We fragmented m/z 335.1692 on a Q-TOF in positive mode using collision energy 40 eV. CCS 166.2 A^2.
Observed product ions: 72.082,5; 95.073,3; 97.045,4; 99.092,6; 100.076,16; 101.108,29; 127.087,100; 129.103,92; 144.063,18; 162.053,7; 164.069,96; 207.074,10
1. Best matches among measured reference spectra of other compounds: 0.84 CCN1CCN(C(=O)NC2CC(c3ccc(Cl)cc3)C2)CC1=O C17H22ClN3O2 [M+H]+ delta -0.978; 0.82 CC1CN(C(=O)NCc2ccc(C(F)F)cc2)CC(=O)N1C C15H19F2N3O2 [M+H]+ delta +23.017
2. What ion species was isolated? [M+H]+
3. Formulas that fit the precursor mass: C14H21F3N4O2 (+0.8 ppm), C9H22ClF3N8 (+3.3 ppm), C17H28F2S2 (+5.6 ppm), C9H24F2N6O3S (+6.2 ppm); 37 CHNOPSFCl formulas within 10 ppm
4. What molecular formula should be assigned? C14H21F3N4O2
5. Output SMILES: CCN1CCN(C(=O)NCC23CNCC2(C(F)(F)F)C3)CC1=O
